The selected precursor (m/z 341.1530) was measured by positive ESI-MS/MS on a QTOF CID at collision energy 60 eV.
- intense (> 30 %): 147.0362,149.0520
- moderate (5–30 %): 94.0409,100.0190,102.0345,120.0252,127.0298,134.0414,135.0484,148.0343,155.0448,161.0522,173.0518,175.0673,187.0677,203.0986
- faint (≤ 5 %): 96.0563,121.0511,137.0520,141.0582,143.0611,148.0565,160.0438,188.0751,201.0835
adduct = [M+H]+
formula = C17H17FN6O
smiles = N#Cc1ccc(N2CCCC(NC(=O)c3nccnc3N)C2)c(F)c1
